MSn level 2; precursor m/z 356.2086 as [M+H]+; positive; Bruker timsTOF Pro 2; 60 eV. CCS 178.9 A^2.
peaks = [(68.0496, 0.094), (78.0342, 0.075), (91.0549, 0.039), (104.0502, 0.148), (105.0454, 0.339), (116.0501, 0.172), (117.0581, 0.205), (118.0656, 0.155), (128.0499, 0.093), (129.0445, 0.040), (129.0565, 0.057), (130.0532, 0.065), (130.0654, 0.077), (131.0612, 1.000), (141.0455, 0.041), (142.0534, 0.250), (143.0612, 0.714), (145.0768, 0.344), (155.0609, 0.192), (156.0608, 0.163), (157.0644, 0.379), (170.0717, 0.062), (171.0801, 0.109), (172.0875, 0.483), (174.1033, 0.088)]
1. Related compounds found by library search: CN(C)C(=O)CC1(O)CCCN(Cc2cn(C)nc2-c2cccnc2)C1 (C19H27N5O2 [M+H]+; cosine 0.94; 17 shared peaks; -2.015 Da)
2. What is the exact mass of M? 355.2008
3. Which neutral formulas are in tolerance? C19H25N5O2 (+1.4 ppm), C15H30FNO7 (+2.0 ppm), C18H30ClN3O2 (-3.7 ppm), C14H25F4N5O (+5.1 ppm), C19H30FNO2S (+9.0 ppm); 34 CHNOPSFCl formulas within 10 ppm
4. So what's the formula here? C19H25N5O2
5. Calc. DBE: 10
6. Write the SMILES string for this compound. Cn1cc(CN2CCN(C(=O)C3CCCO3)CC2)c(-c2cccnc2)n1
